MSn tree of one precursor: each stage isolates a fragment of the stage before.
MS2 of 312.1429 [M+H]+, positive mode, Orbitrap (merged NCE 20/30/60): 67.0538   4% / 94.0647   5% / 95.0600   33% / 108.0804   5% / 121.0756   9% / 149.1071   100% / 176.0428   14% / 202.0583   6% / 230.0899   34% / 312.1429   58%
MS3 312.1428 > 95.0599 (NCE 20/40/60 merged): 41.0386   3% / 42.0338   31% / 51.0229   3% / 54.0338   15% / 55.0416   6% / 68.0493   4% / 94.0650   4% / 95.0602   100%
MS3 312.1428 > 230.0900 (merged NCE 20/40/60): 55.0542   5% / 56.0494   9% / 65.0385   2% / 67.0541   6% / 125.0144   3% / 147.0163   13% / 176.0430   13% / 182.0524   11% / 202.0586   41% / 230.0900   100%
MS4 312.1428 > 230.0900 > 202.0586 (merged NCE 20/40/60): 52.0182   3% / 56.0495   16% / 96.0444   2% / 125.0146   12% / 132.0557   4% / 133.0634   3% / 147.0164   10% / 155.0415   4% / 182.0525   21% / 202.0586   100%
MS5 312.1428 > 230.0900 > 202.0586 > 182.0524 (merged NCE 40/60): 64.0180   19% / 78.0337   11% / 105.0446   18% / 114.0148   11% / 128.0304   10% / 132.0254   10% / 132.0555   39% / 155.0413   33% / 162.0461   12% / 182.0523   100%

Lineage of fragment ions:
C14H17F3N5+ -(C9H10F3N3)-> C5H7N2+
C14H17F3N5+ -(C4H6N2)-> C10H11F3N3+ -(C2H4)-> C8H7F3N3+ -(FH)-> C8H6F2N3+
Formula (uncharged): C14H16F3N5. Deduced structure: Cn1cc(C2CCCCN2c2cc(C(F)(F)F)ncn2)cn1.
